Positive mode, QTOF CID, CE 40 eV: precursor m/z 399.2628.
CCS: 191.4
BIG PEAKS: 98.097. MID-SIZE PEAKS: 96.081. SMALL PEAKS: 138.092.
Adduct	[M+H]+
Candidate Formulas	C20H30N8O (+3.2 ppm), C17H34N8OS (-5.3 ppm), C19H40ClFN2OS (+5.4 ppm), C18H40Cl2N4O (-6.0 ppm), C15H30F4N8 (+6.4 ppm); 47 CHNOPSFCl formulas within 10 ppm
Formula	C20H30N8O
Fragments	138.092 C8H12NO+, 98.097 C6H12N+, 96.081 C6H10N+
Smiles	O=C(CCN1CCCCC1)NCC1CC2CCC(C1)N2c1nccn2nnnc12
